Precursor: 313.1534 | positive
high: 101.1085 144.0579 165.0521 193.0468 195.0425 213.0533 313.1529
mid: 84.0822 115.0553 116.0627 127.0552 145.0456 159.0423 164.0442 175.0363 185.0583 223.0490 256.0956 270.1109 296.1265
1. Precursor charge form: [M+H]+
2. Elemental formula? C16H19F3N2O
3. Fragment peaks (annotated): 296.1265 C16H17F3NO+, 256.0956 C13H13F3NO+, 213.0533 C11H8F3O+, 195.0425 C11H6F3+, 193.0468 C11H7F2O+, 185.0583 C10H8F3+, 144.0579 C10H8O+, 101.1085 C5H13N2+
4. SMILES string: CC1CNCCN1C(=O)C1CC1c1cccc(C(F)(F)F)c1
5. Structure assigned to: 2-methyl-1-{2-[3-(trifluoromethyl)phenyl]cyclopropanecarbonyl}piperazine
6. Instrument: Bruker timsTOF Pro 2
7. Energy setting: stepped 20/40/60 eV
